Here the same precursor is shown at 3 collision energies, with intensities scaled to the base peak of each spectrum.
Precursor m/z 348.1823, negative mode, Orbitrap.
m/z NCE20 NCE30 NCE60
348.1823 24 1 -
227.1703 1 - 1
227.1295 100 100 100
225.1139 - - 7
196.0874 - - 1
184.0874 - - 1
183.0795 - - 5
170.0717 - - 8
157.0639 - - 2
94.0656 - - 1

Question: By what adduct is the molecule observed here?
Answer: [M-H]-
Question: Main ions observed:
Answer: 227.1295 C13H15N4-
Question: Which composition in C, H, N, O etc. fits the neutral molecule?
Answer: C20H23N5O
Question: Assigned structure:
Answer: Cc1cc(C(=O)N2CCC(c3nc(-c4ccccc4)n[nH]3)CC2)c(C)[nH]1
